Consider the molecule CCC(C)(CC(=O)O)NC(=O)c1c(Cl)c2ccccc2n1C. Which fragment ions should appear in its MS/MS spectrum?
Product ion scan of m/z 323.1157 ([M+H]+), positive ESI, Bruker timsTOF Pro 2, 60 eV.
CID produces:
192.0225(11) [C10H7ClNO+] 164.0276(16) [C9H7ClN+] 131.0740(8) [C9H9N+] 130.0664(3) [C9H8N+]
125.0163(2) 123.0005(100)
Ion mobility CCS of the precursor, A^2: 171.4
